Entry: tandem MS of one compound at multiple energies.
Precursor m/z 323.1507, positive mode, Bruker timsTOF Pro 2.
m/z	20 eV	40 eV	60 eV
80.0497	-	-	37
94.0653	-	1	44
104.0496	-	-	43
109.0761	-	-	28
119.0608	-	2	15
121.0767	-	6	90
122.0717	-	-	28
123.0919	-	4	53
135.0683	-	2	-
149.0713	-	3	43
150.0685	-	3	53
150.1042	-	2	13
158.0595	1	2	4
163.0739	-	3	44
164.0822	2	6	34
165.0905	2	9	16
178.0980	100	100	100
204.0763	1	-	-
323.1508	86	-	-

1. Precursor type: [M+H]+
2. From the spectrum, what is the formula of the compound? C18H18N4O2
3. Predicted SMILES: Cn1nc2c(cc1=O)CN(Cc1cc(-c3ccccc3)no1)CC2
4. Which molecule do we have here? 2-methyl-6-[(3-phenyl-1,2-oxazol-5-yl)methyl]-2H,3H,5H,6H,7H,8H-pyrido[4,3-c]pyridazin-3-one
